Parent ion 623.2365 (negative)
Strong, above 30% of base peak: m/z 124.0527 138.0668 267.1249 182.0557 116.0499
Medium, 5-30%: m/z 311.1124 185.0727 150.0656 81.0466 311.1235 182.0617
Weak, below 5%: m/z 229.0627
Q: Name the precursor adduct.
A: [2M-H]-
Q: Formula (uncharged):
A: C16H16N4O3
Q: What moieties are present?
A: carboxylic acid; amide; benzene ring; indole; pyrazole
Q: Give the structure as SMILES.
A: Cc1cc(C(=O)NC(Cc2c[nH]c3ccccc23)C(=O)O)n[nH]1
Q: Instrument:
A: Bruker timsTOF Pro 2
Q: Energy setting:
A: 60 eV
Q: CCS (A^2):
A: 238.0
